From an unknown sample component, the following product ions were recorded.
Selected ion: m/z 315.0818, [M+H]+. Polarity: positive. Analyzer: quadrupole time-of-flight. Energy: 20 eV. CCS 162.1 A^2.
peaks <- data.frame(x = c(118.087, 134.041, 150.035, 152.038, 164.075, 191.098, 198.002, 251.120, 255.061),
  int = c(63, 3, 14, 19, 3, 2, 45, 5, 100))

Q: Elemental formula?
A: C13H15FN2O4S
Q: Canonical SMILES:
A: COC(=O)C(C)N(C)S(=O)(=O)c1c[nH]c2cccc(F)c12
